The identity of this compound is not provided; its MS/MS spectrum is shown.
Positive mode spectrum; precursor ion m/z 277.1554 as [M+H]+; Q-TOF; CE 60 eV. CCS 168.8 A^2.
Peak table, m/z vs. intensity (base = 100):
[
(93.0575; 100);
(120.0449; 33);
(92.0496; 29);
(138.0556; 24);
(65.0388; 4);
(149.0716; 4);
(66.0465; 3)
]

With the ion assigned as [M+H]+, the free molecule has mass 277.1554 - 1.0073 = 276.1481.
Considering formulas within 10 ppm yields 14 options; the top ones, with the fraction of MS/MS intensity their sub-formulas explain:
C8H20N8OS +0.2 ppm, 81%
C15H20N2O3 +2.6 ppm, 100%
C13H17FN6 -6.3 ppm, 88%
m/z 138.0556 cannot arise from C13H17FN6, but from C15H20N2O3 it is readily C7H8NO2+.
The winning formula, C15H20N2O3, shows a +2.6 ppm deviation and RDBE 7.
Working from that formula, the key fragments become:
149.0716 C8H9N2O+, loss of C7H12O2
138.0556 C7H8NO2+, loss of C8H13NO
120.0449 C7H6NO+, loss of C8H15NO2
93.0575 C6H7N+, loss of C9H14NO3
92.0496 C6H6N+, loss of C9H15NO3
Which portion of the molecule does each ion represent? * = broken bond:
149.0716 *CN(*)C(=O)Cc1cccnc1
120.0449 *C(=O)Cc1cccnc1
93.0575 *Cc1cccnc1
92.0496 *Cc1cccnc1
It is 2-[N-cyclohexyl-2-(pyridin-3-yl)acetamido]acetic acid, C15H20N2O3; SMILES string O=C(O)CN(C(=O)Cc1cccnc1)C1CCCCC1.
